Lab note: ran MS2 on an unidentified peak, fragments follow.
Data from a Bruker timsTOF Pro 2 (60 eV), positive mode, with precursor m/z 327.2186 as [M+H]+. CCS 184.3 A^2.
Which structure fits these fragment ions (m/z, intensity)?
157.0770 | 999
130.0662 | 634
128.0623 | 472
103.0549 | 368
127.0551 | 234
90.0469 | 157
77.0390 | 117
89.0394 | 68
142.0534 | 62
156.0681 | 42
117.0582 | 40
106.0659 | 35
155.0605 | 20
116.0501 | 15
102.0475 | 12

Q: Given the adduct [M+H]+, what is the neutral mass? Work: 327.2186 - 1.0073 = 326.2113 Da.
Note: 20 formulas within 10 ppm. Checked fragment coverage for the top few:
C16H27FN4O2 -1.5 ppm, 39%
C19H26N4O +2.0 ppm, 84%
C17H31N2O2P -3.0 ppm, 24%
C9H24F2N10O +3.3 ppm, 37%
C12H23FN10 +6.8 ppm, 60%
Most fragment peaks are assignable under C19H26N4O, so it is kept (+2.0 ppm, RDBE 9).
Fragment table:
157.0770 C10H9N2+, loss of C9H18N2O
130.0662 C9H8N+, loss of C10H19N3O
128.0623 C10H8+, loss of C9H19N4O
127.0551 C10H7+, loss of C9H20N4O
103.0549 C8H7+, loss of C11H20N4O
90.0469 C7H6+, loss of C12H21N4O
77.0390 C6H5+, loss of C13H22N4O; phenyl
Fragment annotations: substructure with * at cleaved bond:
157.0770 *Cc1ccc(-n2cccn2)cc1
90.0469 *Cc1ccc(*)cc1
77.0390 *c1ccc(*)cc1
Answer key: 4-[(2R,3R)-2-methyl-1-{[4-(1H-pyrazol-1-yl)phenyl]methyl}pyrrolidin-3-yl]morpholine (C19H26N4O); SMILES CC1C(N2CCOCC2)CCN1Cc1ccc(-n2cccn2)cc1
